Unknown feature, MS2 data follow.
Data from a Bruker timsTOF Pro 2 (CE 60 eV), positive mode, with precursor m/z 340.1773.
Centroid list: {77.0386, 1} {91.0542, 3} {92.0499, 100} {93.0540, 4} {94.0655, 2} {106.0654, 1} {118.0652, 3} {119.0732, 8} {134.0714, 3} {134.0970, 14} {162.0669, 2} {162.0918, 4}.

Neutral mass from [M+H]+: 340.1773 - 1.0073 = 339.1700 Da.
Filtering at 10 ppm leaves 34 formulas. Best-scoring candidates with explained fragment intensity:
C18H21N5O2 +1.5 ppm, 100%
C15H22FN5O3 -1.9 ppm, 100%
C16H26N3O3P -3.4 ppm, 100%
C17H25NO6 +5.4 ppm, 100%
C18H21N5O2 and C17H25NO6 tie on the fragments. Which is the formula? C18H21N5O2 (+1.5 ppm, RDBE 11).
Interpretation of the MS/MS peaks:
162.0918 C10H12NO+, loss of C8H10N4O
134.0970 C9H12N+, loss of C9H10N4O2
134.0714 C7H8N3+, loss of C11H14N2O2
119.0732 C8H9N+, loss of C10H13N4O2
92.0499 C6H6N+, loss of C12H16N4O2
Final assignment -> N-{2-[5-(furan-2-yl)-4H-1,2,4-triazol-3-yl]ethyl}-3-[(propan-2-yl)amino]benzamide, C18H21N5O2, CC(C)Nc1cccc(C(=O)NCCc2nnc(-c3ccco3)[nH]2)c1
